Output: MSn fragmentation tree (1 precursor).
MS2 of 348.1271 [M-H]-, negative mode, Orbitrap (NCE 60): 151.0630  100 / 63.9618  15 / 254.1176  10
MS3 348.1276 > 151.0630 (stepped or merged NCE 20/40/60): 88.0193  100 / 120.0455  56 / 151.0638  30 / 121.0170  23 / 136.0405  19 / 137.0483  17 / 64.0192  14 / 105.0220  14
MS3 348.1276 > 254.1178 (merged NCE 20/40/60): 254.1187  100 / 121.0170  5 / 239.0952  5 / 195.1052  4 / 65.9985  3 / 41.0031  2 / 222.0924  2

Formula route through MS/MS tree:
C18H22NO4S- -(C10H13O2S)-> C8H9NO2-
Neutral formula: C18H23NO4S. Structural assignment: COc1cc(NS(=O)(=O)c2c(C)c(C)cc(C)c2C)cc(OC)c1. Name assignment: N-(3,5-dimethoxyphenyl)-2,3,5,6-tetramethylbenzenesulfonamide.
